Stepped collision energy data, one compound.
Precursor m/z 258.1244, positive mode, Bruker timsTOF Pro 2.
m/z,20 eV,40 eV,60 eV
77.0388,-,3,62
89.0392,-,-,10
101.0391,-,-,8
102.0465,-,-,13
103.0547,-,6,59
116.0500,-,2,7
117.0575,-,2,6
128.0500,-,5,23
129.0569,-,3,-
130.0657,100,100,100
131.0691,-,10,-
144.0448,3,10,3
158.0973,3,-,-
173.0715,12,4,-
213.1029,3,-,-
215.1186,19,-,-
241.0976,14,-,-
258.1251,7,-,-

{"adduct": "[M+H]+", "fragments": "241.0976 C14H13N2O2+, 215.1186 C13H15N2O+, 173.0715 C10H9N2O+, 130.0657 C9H8N+, 128.0500 C9H6N+, 77.0388 C6H5+", "formula": "C14H15N3O2", "smiles": "NC(=O)c1cn(CC(=O)NC2CC2)c2ccccc12"}
